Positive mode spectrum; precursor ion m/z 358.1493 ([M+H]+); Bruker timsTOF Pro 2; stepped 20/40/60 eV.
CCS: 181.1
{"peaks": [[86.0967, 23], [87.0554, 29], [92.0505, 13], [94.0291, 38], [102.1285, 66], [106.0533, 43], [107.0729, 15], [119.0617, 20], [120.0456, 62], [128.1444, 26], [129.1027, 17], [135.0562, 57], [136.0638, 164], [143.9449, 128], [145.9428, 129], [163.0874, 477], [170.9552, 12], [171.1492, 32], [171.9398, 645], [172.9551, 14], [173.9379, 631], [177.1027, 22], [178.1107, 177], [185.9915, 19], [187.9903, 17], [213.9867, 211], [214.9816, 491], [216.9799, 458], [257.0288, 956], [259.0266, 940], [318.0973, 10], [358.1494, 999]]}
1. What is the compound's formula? C16H28BrN3O
2. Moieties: amide; tertiary amine; aryl bromide
3. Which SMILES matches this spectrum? CC(C)N(CCNC(=O)c1cc(Br)cn1C(C)C)C(C)C
